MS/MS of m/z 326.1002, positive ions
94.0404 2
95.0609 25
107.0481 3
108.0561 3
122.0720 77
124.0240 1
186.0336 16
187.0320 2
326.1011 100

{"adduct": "[M+H]+", "neutral_mass": "325.0919", "candidate_formulas": "C11H12FN7O4 (-1.7 ppm), C14H19N3O2S2 (+3.2 ppm), C10H19N3O7S (-4.5 ppm), C11H17F2N3O4S (+6.6 ppm), C9H19F3NO6P (+8.4 ppm); 63 CHNOPSFCl formulas within 10 ppm", "formula": "C14H19N3O2S2", "fragments": "122.0720 C6H8N3+; 95.0609 C5H7N2+", "smiles": "CCc1ncc(NS(=O)(=O)c2ccc(C(C)(C)C)s2)cn1", "instrument": "Bruker timsTOF Pro 2", "collision_energy": "stepped 20/40/60 eV", "ccs": "182.0"}
